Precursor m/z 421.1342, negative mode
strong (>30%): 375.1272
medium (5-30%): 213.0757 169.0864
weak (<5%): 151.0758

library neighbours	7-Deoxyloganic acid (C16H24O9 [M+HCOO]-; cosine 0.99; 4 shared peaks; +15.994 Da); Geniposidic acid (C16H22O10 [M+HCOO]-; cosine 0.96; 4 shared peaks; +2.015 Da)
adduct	[M+HCOO]-
formula	C16H24O10
class	Prenol lipids / Terpene glycosides
np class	Terpenoids > Monoterpenoids
smiles	CC1(O)CCC2C(C(=O)O)=COC(OC3OC(CO)C(O)C(O)C3O)C21
name	Mussaenosidic acid
reported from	Cistanche tubulosa, Cistanche phelypaea, Utricularia australis, among others
instrument	Orbitrap ID-X
collision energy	20% (normalized)
